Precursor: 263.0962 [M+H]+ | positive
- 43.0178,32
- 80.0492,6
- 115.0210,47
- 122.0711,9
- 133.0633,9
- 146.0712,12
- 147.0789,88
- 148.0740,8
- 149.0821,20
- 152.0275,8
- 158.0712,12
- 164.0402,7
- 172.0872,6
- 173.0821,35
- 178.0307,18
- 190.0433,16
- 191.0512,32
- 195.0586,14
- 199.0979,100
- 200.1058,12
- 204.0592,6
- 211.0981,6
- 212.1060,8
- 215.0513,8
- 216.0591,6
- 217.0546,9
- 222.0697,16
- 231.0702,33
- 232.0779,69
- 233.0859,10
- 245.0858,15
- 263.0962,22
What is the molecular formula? C12H14N4OS. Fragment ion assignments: 232.0779 C11H12N4S+, 199.0979 C11H11N4+, 115.0210 C5H7OS+. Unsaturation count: 8. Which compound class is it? Diazines / Pyrimidines and pyrimidine derivatives. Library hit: Thiochrome. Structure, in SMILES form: CC1=C(CCO)SC2=Nc3nc(C)ncc3CN21. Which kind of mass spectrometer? Orbitrap ID-X. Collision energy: NCE 60%.
